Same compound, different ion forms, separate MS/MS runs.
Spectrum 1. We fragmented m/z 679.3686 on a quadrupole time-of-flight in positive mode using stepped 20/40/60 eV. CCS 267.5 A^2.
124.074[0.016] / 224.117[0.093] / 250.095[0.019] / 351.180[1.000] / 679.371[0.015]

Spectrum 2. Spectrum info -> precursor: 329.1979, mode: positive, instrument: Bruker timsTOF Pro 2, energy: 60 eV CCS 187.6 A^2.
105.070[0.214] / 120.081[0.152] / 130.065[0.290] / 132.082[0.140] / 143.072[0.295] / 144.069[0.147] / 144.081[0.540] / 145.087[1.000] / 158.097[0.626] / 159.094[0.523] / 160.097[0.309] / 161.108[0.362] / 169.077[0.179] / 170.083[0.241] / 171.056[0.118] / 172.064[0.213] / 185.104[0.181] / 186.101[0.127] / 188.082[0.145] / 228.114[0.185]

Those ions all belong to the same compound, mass 328.1897 from 679.3686 as [2M+Na]+; 328.1906 from 329.1979 as [M+H]+.
Q: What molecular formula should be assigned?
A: C18H24N4O2
Q: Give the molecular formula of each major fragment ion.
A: from the [M+H]+ precursor, 228.114 C13H14N3O+; 188.082 C10H10N3O+; 170.083 C11H10N2+; 169.077 C11H9N2+; 105.070 C8H9+
Q: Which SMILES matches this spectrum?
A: Cc1cc(C)cc(-n2nc(NC(=O)NCC3CCCO3)cc2C)c1
